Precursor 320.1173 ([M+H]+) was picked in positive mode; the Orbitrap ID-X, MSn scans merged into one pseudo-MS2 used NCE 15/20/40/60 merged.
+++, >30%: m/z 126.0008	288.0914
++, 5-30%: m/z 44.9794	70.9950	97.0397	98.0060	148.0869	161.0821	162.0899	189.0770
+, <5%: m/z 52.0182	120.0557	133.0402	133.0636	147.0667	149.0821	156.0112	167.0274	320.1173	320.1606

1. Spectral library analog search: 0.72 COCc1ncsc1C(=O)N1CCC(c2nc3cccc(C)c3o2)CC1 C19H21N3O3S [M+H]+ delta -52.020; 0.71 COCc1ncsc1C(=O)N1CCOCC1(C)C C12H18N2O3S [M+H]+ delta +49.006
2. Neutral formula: C14H17N5O2S
3. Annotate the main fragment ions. 288.0914 C13H14N5OS+; 148.0869 C8H10N3+; 126.0008 C5H4NOS+
4. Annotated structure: COCc1ncsc1C(=O)N1CCN(c2cnccn2)CC1
